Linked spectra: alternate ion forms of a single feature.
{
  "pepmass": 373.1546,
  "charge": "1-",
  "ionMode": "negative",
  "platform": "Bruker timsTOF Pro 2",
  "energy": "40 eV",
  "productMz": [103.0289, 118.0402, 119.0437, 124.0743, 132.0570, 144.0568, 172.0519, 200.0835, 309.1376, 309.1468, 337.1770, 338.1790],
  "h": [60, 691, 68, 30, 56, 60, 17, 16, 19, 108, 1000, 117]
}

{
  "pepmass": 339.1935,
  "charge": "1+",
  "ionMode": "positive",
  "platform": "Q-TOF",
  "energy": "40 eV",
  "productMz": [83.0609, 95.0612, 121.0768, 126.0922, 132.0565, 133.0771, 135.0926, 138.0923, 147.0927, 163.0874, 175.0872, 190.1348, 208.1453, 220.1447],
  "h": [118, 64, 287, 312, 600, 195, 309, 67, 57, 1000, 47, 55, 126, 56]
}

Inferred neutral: 338.1852 from 373.1546 as [M+Cl]-, 338.1862 from 339.1935 as [M+H]+
Neutral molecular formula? C18H22N6O. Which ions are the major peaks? from the [M+Cl]- precursor, 337.1770 C18H21N6O-; 309.1468 C16H17N6O-; 144.0568 C8H6N3-; 118.0402 C6H4N3-; 103.0289 C6H3N2-. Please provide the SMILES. C1CC(=O)N(CC)C(c2nccn2C)C1CNc1ccnc(C#N)c1.
